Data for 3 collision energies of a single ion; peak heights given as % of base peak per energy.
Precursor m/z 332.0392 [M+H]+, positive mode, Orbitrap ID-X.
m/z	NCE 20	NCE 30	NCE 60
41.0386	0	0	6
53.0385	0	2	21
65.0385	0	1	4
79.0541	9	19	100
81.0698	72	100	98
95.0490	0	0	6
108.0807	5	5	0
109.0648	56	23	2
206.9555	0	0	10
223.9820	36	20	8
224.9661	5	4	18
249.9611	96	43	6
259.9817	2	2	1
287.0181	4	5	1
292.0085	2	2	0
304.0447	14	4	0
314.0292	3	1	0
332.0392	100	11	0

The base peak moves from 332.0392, C15H15BrN3O+, at the lowest energy to 79.0541, C6H7+, at the highest.
- Annotate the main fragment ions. 304.0447 C14H15BrN3+; 249.9611 C9H5BrN3O+; 223.9820 C8H7BrN3+; 206.9555 C8H4BrN2+; 109.0648 C7H9O+; 81.0698 C6H9+; 79.0541 C6H7+; 53.0385 C4H5+
- What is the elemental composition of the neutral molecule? C15H14BrN3O
- Report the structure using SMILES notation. c1(Br)cnc2nc(NC(=O)C3(C)CC(=C)C3)ccc2c1
